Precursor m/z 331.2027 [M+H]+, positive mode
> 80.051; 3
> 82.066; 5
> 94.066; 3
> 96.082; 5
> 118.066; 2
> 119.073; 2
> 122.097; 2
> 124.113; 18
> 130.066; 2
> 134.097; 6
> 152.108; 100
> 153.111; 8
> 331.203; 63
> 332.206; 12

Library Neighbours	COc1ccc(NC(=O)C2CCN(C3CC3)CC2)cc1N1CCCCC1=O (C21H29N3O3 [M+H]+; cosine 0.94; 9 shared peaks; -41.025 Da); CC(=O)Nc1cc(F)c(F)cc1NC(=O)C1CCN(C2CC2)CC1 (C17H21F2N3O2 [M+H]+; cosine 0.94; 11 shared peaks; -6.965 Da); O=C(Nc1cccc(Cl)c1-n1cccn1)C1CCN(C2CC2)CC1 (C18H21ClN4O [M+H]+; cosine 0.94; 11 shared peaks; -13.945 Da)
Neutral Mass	330.1943
Candidate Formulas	C17H31O4P (-1.7 ppm), C18H31ClO3 (-2.3 ppm), C19H26N2O3 (+3.3 ppm), C16H30ClF3O (+5.1 ppm); 26 CHNOPSFCl formulas within 10 ppm
Formula	C19H26N2O3
Precursor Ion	C19H27N2O3+
Fragments	152.108 C9H14NO+, 134.097 C9H12N+, 124.113 C8H14N+, 96.082 C6H10N+, 82.066 C5H8N+
Name	methyl 2-(N-ethyl-1-cyclopropylpiperidine-4-amido)benzoate
Smiles	CCN(C(=O)C1CCN(C2CC2)CC1)c1ccccc1C(=O)OC
Instrument	Bruker timsTOF Pro 2
Collision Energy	20/40/60 eV combined
Ccs	178.2
